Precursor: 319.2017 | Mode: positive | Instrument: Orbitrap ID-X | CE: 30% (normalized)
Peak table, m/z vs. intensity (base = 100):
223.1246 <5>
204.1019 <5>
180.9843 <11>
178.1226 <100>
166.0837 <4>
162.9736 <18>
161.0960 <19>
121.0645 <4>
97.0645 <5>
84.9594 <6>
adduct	[M+H]+
formula	C18H26N2O3
fragments	204.1019 C12H14NO2+; 178.1226 C11H16NO+; 161.0960 C11H13O+
rdbe	7
smiles	COc1ccccc1C1CCN(C(=O)NC2CCC(O)CC2)C1
